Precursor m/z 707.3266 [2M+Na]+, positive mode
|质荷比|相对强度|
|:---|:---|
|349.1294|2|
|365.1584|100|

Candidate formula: C18H22N4O3
Instrument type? Bruker timsTOF Pro 2
Collision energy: 60 eV
CCS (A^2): 272.6
